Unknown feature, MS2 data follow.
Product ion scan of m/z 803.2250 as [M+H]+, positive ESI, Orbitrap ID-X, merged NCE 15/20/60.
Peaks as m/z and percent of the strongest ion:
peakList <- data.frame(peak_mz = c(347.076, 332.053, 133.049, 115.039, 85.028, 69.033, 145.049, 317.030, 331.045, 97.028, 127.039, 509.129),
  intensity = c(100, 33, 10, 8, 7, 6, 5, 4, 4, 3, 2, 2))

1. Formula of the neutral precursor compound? C34H42O22
2. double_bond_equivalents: 14
3. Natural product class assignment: Shikimates and Phenylpropanoids; Flavonoids
4. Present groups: phenol; alcohol; methoxy; glycoside; benzene ring
5. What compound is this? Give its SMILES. COc1cc(-c2oc3cc(O)c(OC)c(O)c3c(=O)c2OC2OC(COC3OC(CO)C(O)C(O)C3O)C(O)C(O)C2OC2OCC(O)(CO)C2O)ccc1O
6. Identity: 3-O-[b-D-Apiofuranosyl-(1-2)-[b-D-glucopyranosyl-(
